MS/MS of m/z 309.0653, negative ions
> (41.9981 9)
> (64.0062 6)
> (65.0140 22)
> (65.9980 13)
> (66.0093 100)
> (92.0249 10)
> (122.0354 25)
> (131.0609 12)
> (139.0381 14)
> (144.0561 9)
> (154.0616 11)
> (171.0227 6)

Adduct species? [M-H]-
Formula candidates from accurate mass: C9H18ClF3N2O2S (-1.2 ppm), C12H14N4O4S (-3.2 ppm), C12H20ClFN2S2 (-4.7 ppm); 34 CHNOPSFCl formulas within 5 ppm
Which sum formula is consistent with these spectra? C12H14N4O4S
What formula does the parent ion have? C12H13N4O4S-
Rings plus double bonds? 8
Which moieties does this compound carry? methoxy, aniline nitrogen, sulfonamide, benzene ring, pyrimidine
Please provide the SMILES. COc1cc(NS(=O)(=O)c2ccc(N)cc2)nc(OC)n1
What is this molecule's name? sulfadimethoxine
Instrument: Orbitrap ID-X
Which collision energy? 60% (normalized)
